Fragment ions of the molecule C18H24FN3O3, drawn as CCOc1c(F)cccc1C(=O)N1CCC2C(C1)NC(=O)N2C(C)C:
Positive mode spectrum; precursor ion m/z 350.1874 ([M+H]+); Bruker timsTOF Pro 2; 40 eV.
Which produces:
mz	Rel. Int.
139.020	1.00
139.056	0.52
167.051	0.25
149.040	0.10
91.055	0.05
83.030	0.04
CCS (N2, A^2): 171.1
